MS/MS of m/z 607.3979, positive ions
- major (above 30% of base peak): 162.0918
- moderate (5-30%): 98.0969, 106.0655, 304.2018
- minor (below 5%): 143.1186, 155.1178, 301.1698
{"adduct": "[2M+H]+", "formula": "C17H25N3O2", "smiles": "CCNC(=O)c1ccc(CNC(=O)C2(N)CCCCC2)cc1", "name": "4-{[(1-aminocyclohexyl)formamido]methyl}-N-ethylbenzamide", "instrument": "Bruker timsTOF Pro 2", "collision_energy": "40 eV", "ccs": "242.9"}
